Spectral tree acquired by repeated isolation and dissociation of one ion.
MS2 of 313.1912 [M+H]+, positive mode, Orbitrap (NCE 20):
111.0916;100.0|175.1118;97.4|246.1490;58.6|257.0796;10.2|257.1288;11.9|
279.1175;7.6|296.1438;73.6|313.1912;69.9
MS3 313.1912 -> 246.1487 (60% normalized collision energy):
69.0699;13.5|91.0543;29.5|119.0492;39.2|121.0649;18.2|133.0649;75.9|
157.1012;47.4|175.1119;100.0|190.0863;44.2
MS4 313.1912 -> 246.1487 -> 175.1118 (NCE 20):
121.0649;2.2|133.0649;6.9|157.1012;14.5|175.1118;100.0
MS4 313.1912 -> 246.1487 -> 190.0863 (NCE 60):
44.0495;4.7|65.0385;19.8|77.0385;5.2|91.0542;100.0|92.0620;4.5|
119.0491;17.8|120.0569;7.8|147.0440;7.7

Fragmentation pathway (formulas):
C19H25N2O2+ -(C4H5N)-> C15H20NO2+ -(C3H5NO)-> C12H15O+
C19H25N2O2+ -(C4H5N)-> C15H20NO2+ -(C4H8)-> C11H12NO2+
Q: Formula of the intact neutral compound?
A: C19H24N2O2
Q: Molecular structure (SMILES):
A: CC1(C)CCc2cc(CC(=O)NCCn3cccc3)ccc2O1
